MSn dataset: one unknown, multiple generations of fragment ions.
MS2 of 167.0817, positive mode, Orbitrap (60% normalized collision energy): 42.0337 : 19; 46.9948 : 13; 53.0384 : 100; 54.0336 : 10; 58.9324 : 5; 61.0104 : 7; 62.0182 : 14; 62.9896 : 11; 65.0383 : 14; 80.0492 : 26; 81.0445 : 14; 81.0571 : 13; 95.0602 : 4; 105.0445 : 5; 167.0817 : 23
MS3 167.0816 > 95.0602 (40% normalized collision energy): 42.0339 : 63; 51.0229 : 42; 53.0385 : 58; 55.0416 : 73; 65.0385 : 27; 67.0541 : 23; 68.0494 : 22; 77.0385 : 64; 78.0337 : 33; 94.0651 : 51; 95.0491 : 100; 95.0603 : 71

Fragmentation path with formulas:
C8H11N2O2+ -(C3H4O2)-> C5H7N2+
Fragmented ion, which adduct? [M+H]+. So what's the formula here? C8H10N2O2. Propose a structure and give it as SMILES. Cn1nc(C(=O)O)cc1C1CC1.
